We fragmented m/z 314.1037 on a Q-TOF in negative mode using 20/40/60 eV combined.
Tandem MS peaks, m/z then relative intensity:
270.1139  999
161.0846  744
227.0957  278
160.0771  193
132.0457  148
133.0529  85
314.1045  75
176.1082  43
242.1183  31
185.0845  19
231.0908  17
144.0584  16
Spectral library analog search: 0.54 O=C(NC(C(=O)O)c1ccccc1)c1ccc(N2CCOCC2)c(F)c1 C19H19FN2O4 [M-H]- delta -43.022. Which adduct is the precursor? [M-H]-. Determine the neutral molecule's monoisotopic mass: 315.1107. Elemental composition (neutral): C17H17NO5. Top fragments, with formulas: 270.1139 C16H16NO3-, 242.1183 C15H16NO2-, 176.1082 C11H14NO-, 161.0846 C10H11NO-, 160.0771 C10H10NO-, 132.0457 C8H6NO-. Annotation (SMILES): COc1ccc2c(c1)CCCCN2C(=O)c1cc(C(=O)O)co1.
